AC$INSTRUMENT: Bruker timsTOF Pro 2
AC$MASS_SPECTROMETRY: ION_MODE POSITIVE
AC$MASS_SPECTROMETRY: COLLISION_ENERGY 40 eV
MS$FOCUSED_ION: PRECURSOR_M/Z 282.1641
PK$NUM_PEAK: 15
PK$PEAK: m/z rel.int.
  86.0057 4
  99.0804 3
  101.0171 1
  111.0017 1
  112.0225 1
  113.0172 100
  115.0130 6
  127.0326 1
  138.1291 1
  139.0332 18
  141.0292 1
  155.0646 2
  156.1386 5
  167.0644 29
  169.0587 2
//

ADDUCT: [M+H]+
FORMULA: C14H23N3OS
FRAGMENTS: 167.0644 C8H11N2S+; 139.0332 C6H7N2S+; 113.0172 C4H5N2S+
GROUPS: secondary amine; piperidine; thiazole
SMILES: C1COC(C)(CNC2CCN(c3nccs3)CC2)C1
